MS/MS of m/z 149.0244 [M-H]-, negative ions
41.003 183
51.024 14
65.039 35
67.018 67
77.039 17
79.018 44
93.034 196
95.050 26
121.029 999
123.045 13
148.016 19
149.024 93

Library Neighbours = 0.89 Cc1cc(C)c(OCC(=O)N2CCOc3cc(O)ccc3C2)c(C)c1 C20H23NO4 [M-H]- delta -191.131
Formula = C8H6O3
Precursor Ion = C8H5O3-
Fragments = 121.029 C7H5O2-; 93.034 C6H5O-; 41.003 C2HO-
Class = Organoheterocyclic compounds / Benzofurans
Smiles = O=C1COc2cc(O)ccc21
Name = 6-hydroxybenzofuran-3(2H)-one
Instrument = Orbitrap ID-X
Collision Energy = NCE 45
